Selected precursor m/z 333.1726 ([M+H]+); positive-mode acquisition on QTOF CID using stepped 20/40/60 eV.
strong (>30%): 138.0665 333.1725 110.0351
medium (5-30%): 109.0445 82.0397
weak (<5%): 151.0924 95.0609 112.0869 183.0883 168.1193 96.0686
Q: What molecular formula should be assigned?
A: C17H21FN4O2
Q: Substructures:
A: amide, benzene ring, pyrazole, aryl fluoride
Q: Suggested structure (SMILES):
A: CCn1cc(NC(=O)C(=O)NCC(C)(C)c2ccc(F)cc2)cn1
